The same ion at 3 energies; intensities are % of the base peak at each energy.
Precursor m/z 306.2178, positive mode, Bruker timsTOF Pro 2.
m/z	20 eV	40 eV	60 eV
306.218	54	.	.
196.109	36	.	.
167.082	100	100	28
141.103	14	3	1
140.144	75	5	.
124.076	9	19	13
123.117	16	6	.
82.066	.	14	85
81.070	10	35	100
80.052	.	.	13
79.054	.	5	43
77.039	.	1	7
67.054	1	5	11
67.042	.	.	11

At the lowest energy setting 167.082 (C8H11N2O2+) is the base peak; at the highest, 81.070 (C6H9+) is.
Adduct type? [M+H]+
Based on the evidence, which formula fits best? C17H27N3O2
Structure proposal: Cc1noc(C)c1CCNC(=O)NC1CC1C1CCCCC1
